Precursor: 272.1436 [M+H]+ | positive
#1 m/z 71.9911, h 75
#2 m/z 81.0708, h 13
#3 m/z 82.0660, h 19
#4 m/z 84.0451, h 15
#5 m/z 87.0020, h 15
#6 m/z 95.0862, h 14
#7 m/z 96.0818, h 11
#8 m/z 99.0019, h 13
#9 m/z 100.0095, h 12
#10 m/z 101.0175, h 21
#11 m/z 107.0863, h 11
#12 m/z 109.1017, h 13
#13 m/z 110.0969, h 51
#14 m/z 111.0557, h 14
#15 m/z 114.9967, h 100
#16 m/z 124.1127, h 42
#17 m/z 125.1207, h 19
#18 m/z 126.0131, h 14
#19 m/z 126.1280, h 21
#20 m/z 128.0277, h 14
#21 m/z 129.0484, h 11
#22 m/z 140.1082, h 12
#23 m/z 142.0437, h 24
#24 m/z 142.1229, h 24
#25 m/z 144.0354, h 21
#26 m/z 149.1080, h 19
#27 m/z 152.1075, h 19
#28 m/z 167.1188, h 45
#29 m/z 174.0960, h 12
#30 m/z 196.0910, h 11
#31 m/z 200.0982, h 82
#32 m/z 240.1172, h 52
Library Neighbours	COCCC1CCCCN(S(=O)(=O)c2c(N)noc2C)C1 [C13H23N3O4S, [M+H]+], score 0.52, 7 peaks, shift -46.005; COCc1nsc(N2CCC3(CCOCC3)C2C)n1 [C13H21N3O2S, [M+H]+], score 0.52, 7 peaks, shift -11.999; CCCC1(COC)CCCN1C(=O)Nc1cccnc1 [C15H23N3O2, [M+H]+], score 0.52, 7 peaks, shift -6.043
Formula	C12H21N3O2S
Fragments	240.1172 C11H18N3OS+; 142.1229 C8H16NO+; 142.0437 C5H8N3S+; 126.1280 C8H16N+; 124.1127 C8H14N+; 114.9967 C3H3N2OS+; 110.0969 C7H12N+; 101.0175 C3H5N2S+
Neutral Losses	CH4O (methanol) to 240.1172
Smiles	COCc1nsc(N2CCC(O)CC(C)(C)C2)n1
Name	1-[3-(methoxymethyl)-1,2,4-thiadiazol-5-yl]-6,6-dimethylazepan-4-ol
Instrument	Bruker timsTOF Pro 2
Collision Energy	40 eV
Ccs	161.0
